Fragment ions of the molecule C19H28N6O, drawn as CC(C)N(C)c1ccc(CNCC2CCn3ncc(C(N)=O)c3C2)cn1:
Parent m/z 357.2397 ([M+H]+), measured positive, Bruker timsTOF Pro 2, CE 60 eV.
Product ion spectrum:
[121.0768 : 100 | 93.0578 : 15 | 94.0656 : 14 | 105.0454 : 5 | 163.1235 : 5 | 80.0502 : 3 | 92.0500 : 3 | 106.0530 : 3]
